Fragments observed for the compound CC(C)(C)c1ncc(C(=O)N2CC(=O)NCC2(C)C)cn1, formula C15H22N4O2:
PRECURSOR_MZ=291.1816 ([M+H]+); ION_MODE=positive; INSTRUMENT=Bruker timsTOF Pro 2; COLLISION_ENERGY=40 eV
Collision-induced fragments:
mass/charge | 72.0813 | 81.0454 | 109.0401 | 121.0764 | 122.0604 | 135.0919 | 163.0870 | 192.1134
abundance | 8 | 9 | 8 | 20 | 10 | 24 | 100 | 69
label | C4H10N+ | C4H5N2+ | C5H5N2O+ | C7H9N2+ | C7H8NO+ | C8H11N2+ | C9H11N2O+ | C10H14N3O+
CCS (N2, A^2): 175.7
